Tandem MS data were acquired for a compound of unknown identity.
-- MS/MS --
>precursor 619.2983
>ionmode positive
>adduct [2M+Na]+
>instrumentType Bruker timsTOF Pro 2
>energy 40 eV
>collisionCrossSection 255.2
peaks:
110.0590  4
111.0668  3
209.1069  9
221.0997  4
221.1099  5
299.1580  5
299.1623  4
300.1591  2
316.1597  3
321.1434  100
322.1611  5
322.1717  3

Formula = C15H18N6O
Smiles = CCn1cc(CNc2ccc(-n3cc(CO)nn3)cc2)cn1
